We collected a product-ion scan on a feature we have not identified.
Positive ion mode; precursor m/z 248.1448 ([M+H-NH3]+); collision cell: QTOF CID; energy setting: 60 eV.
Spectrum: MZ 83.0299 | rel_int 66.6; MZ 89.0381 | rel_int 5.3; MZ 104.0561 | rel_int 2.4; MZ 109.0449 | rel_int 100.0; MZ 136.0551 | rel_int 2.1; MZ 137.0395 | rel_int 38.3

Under [M+H-NH3]+, neutral M equals 248.1448 + 16.0193 = 264.1641 Da.
Formula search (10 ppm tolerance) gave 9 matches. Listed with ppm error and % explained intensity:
C15H21FN2O +1.1 ppm, 99%
C8H18F2N8 +6.9 ppm, 95%
C10H24N4O2S +7.9 ppm, 67%
Record: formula C15H21FN2O; mass accuracy +1.1 ppm; RDBE 6; chosen by fragment support.
Here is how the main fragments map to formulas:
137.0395 C8H6FO+, loss of C7H13N
109.0449 C7H6F+, loss of C8H13NO; fluorobenzyl
89.0381 C7H5+, loss of C8H14FNO
Substructure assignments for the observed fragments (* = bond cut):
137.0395 *C(=O)c1cc(C)ccc1F
109.0449 *c1cc(C)ccc1F
89.0381 *c1ccc(C)cc1*
These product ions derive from Cc1ccc(F)c(C(=O)N2CCCC(C)C2CN)c1, molecular formula C15H21FN2O.
Isomers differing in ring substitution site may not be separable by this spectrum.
